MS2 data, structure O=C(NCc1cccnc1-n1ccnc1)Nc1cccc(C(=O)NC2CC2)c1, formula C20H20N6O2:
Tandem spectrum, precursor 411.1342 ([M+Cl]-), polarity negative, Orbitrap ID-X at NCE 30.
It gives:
m/z & intensidade & atribuição \\
41.9981 & 0.10 & CNO- \\
67.0296 & 0.34 & C3H3N2- \\
144.0560 & 0.07 & C8H6N3- \\
175.0870 & 1.00 & C10H11N2O- \\
199.0618 & 0.74 & C10H7N4O- \\
307.1196 & 0.04 & C17H15N4O2- \\
